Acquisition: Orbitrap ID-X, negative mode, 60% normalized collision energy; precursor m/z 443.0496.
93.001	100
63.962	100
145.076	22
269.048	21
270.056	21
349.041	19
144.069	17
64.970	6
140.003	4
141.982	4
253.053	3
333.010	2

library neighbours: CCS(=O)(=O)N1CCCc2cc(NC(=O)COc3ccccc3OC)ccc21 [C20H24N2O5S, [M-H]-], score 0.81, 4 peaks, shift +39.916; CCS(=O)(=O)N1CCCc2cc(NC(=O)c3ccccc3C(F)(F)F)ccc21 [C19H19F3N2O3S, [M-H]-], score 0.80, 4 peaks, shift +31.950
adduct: [M-H]-
candidate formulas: C12H13F5N8OS2 (-1.2 ppm), C11H16Cl2F2N10OS (-1.3 ppm), C18H21ClN2O5S2 (-2.6 ppm), C12H13FN10O4S2 (+5.0 ppm); 195 CHNOPSFCl formulas within 5 ppm
formula: C18H21ClN2O5S2
groups: methoxy; aniline nitrogen; sulfonamide; benzene ring; aryl chloride
smiles: CCS(=O)(=O)N1CCCc2cc(NS(=O)(=O)c3cc(Cl)ccc3OC)ccc21
